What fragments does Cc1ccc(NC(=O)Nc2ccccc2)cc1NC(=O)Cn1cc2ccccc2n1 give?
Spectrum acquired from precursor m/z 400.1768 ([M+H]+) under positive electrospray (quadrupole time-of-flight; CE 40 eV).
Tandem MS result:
| m/z | rel. int. | ion |
|---|---|---|
| 77.039 | 5 | C6H5+ |
| 94.066 | 20 | C6H8N+ |
| 103.055 | 10 |  |
| 104.051 | 3 | C7H6N+ |
| 119.061 | 5 | C7H7N2+ |
| 131.061 | 100 | C8H7N2+ |
| 135.092 | 10 | C8H11N2+ |
| 145.076 | 3 | C9H9N2+ |
| 161.072 | 5 | C9H9N2O+ |
| 163.087 | 6 | C9H11N2O+ |
| 281.140 | 7 | C16H17N4O+ |
| 307.120 | 12 | C17H15N4O2+ |
